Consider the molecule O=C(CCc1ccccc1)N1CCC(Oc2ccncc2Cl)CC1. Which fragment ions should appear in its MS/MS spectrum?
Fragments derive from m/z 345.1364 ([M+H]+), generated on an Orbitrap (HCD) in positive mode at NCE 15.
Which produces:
mass=345.1374, height=4 / mass=262.0632, height=3 / mass=216.1383, height=100 / mass=130.0049, height=32 / mass=84.0802, height=31
